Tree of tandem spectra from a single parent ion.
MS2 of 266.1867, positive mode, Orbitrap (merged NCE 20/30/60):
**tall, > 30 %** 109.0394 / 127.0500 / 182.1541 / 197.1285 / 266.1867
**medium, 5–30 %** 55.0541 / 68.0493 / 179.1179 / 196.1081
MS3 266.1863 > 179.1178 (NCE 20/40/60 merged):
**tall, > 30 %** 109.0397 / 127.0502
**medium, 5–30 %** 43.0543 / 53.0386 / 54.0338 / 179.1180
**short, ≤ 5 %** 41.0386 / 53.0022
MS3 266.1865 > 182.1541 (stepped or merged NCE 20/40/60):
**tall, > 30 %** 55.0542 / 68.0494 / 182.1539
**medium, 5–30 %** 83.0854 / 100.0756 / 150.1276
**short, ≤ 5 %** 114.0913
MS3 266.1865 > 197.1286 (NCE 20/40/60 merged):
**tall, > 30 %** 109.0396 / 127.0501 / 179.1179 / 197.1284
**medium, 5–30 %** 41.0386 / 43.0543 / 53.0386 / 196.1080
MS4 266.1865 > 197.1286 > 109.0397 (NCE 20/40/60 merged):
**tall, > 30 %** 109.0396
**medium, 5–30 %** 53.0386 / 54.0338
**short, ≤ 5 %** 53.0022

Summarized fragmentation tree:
C14H24N3O2+ -(C4H9NO)-> C10H15N2O+
Question: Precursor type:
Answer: [M+H]+
Question: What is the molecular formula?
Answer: C14H23N3O2
Question: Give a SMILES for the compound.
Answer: c1(C)cc(C(=O)N2CC(C)(O)C2)nn1C(CC)CC
